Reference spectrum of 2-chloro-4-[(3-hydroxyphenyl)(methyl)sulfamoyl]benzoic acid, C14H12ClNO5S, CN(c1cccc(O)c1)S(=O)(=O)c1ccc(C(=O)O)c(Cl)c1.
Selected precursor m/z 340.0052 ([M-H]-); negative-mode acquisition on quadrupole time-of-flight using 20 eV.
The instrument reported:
Dominant, >30%: m/z 232.053
Intermediate, 5-30%: m/z 174.963 [C6H4ClO2S-] 175.032 296.016 [C13H11ClNO3S-]
Minor, <5%: m/z 340.007 [C14H11ClNO5S-]
Ion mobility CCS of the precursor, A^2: 164.0
